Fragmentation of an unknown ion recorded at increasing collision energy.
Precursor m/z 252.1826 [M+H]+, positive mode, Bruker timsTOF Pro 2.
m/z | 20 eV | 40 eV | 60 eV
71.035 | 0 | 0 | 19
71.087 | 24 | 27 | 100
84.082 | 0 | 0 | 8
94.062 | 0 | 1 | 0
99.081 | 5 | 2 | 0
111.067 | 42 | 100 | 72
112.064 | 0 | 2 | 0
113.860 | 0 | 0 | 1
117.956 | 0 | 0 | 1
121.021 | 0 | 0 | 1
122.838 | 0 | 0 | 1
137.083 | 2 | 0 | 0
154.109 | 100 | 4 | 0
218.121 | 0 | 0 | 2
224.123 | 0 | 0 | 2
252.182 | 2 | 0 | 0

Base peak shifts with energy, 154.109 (C6H12N5+) first, then 71.087 (C5H11+) at the top of the ramp.
FRAGMENTS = 154.109 C6H12N5+; 111.067 C4H7N4+; 71.087 C5H11+; 71.035 CH3N4+
FORMULA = C12H21N5O
SMILES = CCC(CC)C(=O)NC(C)c1nnnn1C1CC1
